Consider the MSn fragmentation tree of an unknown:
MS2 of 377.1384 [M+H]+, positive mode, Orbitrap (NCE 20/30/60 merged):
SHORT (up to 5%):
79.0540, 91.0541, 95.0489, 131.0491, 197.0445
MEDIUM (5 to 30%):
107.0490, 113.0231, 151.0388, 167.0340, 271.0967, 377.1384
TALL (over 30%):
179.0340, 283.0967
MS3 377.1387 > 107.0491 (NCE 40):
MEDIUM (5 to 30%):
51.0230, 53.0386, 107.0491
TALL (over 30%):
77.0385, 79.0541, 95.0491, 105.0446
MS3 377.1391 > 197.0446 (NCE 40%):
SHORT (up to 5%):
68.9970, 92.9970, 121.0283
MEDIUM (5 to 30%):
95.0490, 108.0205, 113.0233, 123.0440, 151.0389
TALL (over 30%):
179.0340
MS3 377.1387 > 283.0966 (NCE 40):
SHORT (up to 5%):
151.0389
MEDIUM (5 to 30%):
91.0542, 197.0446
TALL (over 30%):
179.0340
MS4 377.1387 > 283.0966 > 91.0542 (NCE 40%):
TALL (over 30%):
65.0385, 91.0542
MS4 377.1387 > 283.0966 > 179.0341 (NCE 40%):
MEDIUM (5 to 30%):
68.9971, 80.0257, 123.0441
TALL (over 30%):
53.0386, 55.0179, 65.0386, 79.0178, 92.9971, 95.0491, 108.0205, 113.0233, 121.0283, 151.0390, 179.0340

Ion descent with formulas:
C23H21O5+ -(C16H14O4)-> C7H7O+
C23H21O5+ -(C6H6O)-> C17H15O4+ -(C10H8O4)-> C7H7+
C23H21O5+ -(C6H6O)-> C17H15O4+ -(C8H8)-> C9H7O4+
Formula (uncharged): C23H20O5
Enter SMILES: c1ccc(C=CC(=O)c2c(OC)cc(O)c(Cc3ccccc3O)c2O)cc1
